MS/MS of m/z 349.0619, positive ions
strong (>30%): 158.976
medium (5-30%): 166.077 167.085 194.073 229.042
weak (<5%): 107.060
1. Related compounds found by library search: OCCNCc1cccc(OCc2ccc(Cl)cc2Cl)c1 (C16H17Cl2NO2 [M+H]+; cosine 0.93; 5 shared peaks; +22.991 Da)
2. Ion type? [M+H]+
3. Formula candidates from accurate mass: C10H11F2N6O4P (-0.4 ppm), C16H14Cl2N4O (+0.5 ppm), C11H13FN4O6S (+1.8 ppm); 69 CHNOPSFCl formulas within 5 ppm
4. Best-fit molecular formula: C16H14Cl2N4O
5. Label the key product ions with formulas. 229.042 C14H10ClO+, 158.976 C7H5Cl2+
6. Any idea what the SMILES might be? Clc1cccc(Cl)c1COc1cccc(CNc2ncn[nH]2)c1
7. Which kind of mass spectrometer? Orbitrap ID-X
8. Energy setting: NCE 60
